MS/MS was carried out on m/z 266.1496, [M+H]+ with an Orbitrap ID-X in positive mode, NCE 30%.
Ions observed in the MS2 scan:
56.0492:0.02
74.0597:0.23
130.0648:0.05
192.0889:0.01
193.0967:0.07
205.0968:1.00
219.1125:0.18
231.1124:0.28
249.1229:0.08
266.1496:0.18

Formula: C13H19N3O3
Smiles: NCC(O)CNc1ccc(N2CCOCC2=O)cc1
